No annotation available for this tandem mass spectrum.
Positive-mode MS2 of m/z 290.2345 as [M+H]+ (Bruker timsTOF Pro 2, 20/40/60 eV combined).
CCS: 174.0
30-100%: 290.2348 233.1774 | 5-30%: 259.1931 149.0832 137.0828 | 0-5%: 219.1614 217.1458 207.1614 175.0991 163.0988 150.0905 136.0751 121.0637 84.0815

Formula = C16H27N5
Groups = tertiary amine; aniline nitrogen; piperidine; piperazine; pyrimidine
Smiles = CN1CCN(c2nccc(N3CCCC(C)(C)C3)n2)CC1
Name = 4-(3,3-dimethylpiperidin-1-yl)-2-(4-methylpiperazin-1-yl)pyrimidine
